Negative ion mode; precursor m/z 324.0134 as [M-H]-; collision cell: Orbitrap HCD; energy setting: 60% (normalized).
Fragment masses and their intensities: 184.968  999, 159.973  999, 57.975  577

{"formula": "C14H13Cl2N3S", "rdbe": "9", "groups": "aniline nitrogen, benzene ring, pyridine, aryl chloride", "name": "N-(3,4-dichlorophenyl)-N'-[2-(2-pyridinyl)ethyl]thiourea", "smiles": "S=C(NCCc1ccccn1)Nc1ccc(Cl)c(Cl)c1"}
